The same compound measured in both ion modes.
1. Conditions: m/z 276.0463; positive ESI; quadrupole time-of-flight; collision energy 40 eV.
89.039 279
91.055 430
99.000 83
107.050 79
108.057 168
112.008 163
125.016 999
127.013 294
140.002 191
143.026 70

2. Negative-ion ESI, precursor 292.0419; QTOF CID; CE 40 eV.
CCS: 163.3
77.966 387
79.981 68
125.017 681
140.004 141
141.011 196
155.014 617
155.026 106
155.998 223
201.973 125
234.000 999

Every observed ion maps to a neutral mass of 293.0496 from 276.0463 as [M+H-H2O]+; 293.0492 from 292.0419 as [M-H]-.
- Chemical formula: C11H16ClNO4S
- Fragment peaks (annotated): from the [M-H]- precursor, 234.000 C8H9ClNO3S-; 201.973 C7H5ClNO2S-; 141.011 C7H6ClO-; 125.017 C7H6Cl-; 77.966 NO2S-
- SMILES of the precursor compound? C(C)(O)CNS(=O)(=O)c1cc(Cl)c(C)cc1OC
- Record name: 5-chloro-N-(2-hydroxypropyl)-2-methoxy-4-methylbenzene-1-sulfonamide
